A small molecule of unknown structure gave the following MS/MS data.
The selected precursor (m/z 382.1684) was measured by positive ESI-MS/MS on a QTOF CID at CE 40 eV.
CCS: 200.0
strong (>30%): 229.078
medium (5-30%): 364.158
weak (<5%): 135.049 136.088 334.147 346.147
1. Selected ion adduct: [M+H]+
2. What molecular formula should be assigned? C20H20FN5O2
3. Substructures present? amide; benzene ring; pyrazole; aryl fluoride
4. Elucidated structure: n1[nH]c(NC(=O)c2nn(-c3cccc(F)c3)c3c2CCC3)cc1C1CCCO1
5. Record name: 1-(3-fluorophenyl)-N-[3-(oxolan-2-yl)-1H-pyrazol-5-yl]-1H,4H,5H,6H-cyclopenta[c]pyrazole-3-carboxamide
